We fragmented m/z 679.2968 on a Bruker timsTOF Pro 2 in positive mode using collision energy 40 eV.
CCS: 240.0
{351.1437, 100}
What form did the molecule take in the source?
[2M+Na]+
Which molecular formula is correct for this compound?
C17H20N4O3
Assign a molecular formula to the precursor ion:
C34H40N8NaO6+
